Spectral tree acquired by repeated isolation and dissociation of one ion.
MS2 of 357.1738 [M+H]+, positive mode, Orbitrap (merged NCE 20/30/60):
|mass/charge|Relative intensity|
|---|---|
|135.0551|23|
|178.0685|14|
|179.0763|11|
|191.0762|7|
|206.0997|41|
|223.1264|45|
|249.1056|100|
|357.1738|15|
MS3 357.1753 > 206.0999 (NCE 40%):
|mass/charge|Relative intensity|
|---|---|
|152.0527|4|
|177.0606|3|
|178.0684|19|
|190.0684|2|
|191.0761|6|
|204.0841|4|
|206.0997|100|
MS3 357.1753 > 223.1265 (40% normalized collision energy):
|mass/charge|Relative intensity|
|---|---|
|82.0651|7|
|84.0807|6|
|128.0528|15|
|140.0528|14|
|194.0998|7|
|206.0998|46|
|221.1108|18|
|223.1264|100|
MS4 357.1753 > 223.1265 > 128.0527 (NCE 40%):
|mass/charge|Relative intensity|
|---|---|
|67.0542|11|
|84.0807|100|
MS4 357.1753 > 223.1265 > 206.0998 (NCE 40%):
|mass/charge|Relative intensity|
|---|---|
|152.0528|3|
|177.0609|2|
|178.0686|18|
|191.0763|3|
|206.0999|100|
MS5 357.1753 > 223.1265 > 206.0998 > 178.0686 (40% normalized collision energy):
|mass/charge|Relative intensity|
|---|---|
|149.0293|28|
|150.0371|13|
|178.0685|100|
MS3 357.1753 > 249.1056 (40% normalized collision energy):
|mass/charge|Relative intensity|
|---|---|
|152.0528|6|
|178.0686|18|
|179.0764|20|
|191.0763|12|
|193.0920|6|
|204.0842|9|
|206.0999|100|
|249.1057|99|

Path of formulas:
C19H25N4OS+ -(C7H9N3O)-> C12H16NS+
C19H25N4OS+ -(C7H6N2O)-> C12H19N2S+ -(H3N)-> C12H16NS+ -(C2H4)-> C10H12NS+
C19H25N4OS+ -(C6H8N2)-> C13H17N2OS+
Q: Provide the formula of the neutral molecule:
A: C19H24N4OS
Q: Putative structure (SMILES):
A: c1cnccc1CNC(=O)N1CCC(c2nc3c(s2)CCCC3)CC1
